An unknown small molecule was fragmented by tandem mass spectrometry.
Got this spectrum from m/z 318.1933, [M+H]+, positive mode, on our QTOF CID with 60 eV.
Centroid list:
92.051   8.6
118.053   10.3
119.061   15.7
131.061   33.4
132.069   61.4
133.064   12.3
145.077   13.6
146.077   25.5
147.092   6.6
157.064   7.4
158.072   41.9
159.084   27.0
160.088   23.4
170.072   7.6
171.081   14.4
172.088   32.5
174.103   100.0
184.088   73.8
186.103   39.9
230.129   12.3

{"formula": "C16H23N5O2", "smiles": "CN(CC(N)=O)CC1CN(c2nc3ccccc3n2C)CCO1"}
